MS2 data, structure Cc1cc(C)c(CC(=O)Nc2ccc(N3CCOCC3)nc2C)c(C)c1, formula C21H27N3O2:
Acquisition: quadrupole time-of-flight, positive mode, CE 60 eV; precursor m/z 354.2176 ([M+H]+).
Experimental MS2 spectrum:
133.102(999)
148.087(995)
150.103(658)
176.083(487)
107.061(408)
135.080(287)
80.050(229)
136.087(199)
192.114(180)
105.070(176)
108.068(155)
193.121(144)
162.103(137)
134.071(121)
123.079(110)
105.045(107)
147.083(104)
121.077(100)
174.067(93)
CCS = 195.3
